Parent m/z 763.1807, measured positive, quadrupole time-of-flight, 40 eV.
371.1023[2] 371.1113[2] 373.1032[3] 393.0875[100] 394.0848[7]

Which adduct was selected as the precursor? [2M+Na]+
MolecularFormula: C17H17F3N2O2S
